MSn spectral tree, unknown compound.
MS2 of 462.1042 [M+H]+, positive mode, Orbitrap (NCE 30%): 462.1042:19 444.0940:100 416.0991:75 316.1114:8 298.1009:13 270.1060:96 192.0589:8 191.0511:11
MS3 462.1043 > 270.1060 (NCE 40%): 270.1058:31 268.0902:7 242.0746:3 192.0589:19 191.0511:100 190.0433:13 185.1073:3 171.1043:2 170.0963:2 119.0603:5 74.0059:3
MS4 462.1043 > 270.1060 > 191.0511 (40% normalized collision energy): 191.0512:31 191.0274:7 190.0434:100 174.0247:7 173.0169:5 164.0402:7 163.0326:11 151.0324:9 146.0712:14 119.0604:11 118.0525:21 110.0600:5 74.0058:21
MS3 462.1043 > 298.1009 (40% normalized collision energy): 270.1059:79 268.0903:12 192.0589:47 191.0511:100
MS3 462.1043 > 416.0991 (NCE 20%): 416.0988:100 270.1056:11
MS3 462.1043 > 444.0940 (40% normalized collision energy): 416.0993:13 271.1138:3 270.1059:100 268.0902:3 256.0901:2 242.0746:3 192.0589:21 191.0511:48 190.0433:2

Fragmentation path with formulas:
C22H22ClFN3O3S+ -(C7H6ClFO3)-> C15H16N3S+ -(C6H7)-> C9H9N3S+
C22H22ClFN3O3S+ -(C6H6ClFO2)-> C16H16N3OS+
C22H22ClFN3O3S+ -(CH2O2)-> C21H20ClFN3OS+
C22H22ClFN3O3S+ -(H2O)-> C22H20ClFN3O2S+
Question: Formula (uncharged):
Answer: C22H21ClFN3O3S
Question: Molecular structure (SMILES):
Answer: O=C(O)C1(Cc2cccc(Nc3nccs3)n2)CCC(Oc2cccc(Cl)c2F)CC1
